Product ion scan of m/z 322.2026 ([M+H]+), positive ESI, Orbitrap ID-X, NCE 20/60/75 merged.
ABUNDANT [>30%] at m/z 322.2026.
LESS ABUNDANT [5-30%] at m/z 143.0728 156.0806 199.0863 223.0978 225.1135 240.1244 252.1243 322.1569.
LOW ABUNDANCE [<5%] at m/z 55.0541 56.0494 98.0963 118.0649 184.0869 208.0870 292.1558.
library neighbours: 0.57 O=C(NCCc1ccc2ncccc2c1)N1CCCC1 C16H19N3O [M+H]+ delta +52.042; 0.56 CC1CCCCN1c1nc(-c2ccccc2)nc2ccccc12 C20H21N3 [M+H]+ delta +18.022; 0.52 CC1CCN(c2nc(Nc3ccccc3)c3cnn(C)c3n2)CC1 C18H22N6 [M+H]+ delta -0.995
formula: C19H23N5
groups: benzene ring, piperidine, pyrazole
smiles: Cc1nnc(N2CCC(C)CC2)c2nn(-c3ccccc3)c(C)c12
